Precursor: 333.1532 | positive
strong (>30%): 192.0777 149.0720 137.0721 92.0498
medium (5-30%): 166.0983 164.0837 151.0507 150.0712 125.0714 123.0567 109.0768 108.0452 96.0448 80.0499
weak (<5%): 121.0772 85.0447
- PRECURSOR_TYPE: [M+H]+
- Formulas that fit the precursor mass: C14H19F3N4O2 (-0.3 ppm), C16H25FO4S (+0.5 ppm), C12H18F6N4 (+7.1 ppm); 49 CHNOPSFCl formulas within 10 ppm
- Which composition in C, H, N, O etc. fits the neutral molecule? C14H19F3N4O2
- Elemental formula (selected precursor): C14H20F3N4O2+
- Determine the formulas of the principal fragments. 192.0777 C9H10N3O2+, 125.0714 C6H9N2O+, 96.0448 C5H6NO+, 85.0447 C5H6F+, 80.0499 C5H6N+
- Contained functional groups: urea; pyrimidine; trifluoromethyl
- Any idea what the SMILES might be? CC(C)C(NC(=O)N1CCc2c(ncn(C)c2=O)C1)C(F)(F)F
- Instrument: Bruker timsTOF Pro 2
- Collision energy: 40 eV
- Collision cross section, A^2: 176.0
